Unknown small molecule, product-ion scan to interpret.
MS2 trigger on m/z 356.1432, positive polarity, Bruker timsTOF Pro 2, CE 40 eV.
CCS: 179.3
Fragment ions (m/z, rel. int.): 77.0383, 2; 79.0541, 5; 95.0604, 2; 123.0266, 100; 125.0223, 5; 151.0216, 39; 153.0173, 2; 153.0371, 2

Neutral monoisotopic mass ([M+H]+): 356.1432 - 1.0073 = 355.1359 Da
Mass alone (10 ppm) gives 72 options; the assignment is C19H21N3O2S, error +1.3 ppm, RDBE 11.
Taking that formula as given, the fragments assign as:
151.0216 C8H7OS+, loss of C11H15N3O
123.0266 C7H7S+, loss of C12H15N3O2
79.0541 C6H7+, loss of C13H15N3O2S
Candidate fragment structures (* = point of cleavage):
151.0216 *C(=O)c1sccc1C1CC1
123.0266 *c1sccc1C1CC1
Our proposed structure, C(=O)(c1sccc1C1CC1)N1CCC(C(=O)Nc2ccccn2)CC1, matches the formula C19H21N3O2S.
